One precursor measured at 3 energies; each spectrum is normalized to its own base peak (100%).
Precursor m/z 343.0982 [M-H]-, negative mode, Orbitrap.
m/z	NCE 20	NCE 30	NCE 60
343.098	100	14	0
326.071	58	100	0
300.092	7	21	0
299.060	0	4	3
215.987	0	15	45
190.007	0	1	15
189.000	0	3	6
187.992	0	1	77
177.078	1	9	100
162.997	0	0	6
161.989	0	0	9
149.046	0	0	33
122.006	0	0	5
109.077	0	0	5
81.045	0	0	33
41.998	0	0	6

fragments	326.071 C15H12N5O2S-; 300.092 C14H14N5OS-; 215.987 C9H2N3O2S-; 190.007 C8H4N3OS-; 187.992 C8H2N3OS-; 81.045 C4H5N2-
formula	C15H16N6O2S
smiles	CCn1nc(C)cc1C(=O)Nc1nc(-c2c[nH]c(C(N)=O)c2)cs1
